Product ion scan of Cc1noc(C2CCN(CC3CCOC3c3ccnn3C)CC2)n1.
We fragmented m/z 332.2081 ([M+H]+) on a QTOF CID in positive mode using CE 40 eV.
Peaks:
180.114 999 C9H14N3O+
137.071 342 C7H9N2O+
96.081 197 C6H10N+
69.045 154 C3H5N2+
124.076 38 C7H10NO+
83.024 25 C3H3N2O+
80.050 24 C5H6N+
94.065 24 C6H8N+
109.077 20 C6H9N2+
